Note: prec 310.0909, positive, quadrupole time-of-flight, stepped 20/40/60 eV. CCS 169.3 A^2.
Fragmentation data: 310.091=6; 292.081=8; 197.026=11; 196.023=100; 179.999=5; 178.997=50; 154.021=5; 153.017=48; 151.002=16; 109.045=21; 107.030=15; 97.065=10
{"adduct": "[M+H]+", "neutral_mass": "309.0835", "candidate_formulas": "C15H16FNO3S (+0.4 ppm), C10H11F4N5O2 (-4.1 ppm), C12H18Cl2FN3O (+8.2 ppm); 47 CHNOPSFCl formulas within 10 ppm", "formula": "C15H16FNO3S", "smiles": "O=C(NC1(CO)CCOCC1)c1cc2cc(F)ccc2s1"}
